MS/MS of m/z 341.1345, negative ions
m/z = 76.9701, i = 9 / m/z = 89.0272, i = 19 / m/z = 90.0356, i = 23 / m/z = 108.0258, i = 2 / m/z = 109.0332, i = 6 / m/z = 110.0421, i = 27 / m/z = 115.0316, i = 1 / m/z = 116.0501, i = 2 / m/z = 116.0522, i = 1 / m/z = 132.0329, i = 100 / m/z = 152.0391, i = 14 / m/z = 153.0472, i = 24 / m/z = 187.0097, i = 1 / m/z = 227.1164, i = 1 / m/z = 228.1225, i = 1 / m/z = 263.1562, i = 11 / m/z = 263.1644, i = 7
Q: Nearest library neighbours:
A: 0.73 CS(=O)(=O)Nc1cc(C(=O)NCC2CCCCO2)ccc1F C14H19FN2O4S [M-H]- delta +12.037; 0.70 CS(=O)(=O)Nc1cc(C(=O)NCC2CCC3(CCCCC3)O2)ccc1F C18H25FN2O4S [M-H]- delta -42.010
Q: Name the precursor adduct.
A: [M-H]-
Q: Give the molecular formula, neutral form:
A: C16H23FN2O3S
Q: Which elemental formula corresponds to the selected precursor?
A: C16H22FN2O3S-
Q: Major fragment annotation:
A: 263.1562 C15H20FN2O-; 153.0472 C7H6FN2O-; 132.0329 C7H4N2O-; 110.0421 C6H5FN-; 89.0272 C6H3N-; 76.9701 CHO2S-
Q: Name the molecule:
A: 4-fluoro-3-methanesulfonamido-N-(1-methylcycloheptyl)benzamide
Q: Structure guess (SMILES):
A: CC1(NC(=O)c2ccc(F)c(NS(C)(=O)=O)c2)CCCCCC1
Q: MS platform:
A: Bruker timsTOF Pro 2
Q: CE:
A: 60 eV
Q: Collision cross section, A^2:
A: 183.3
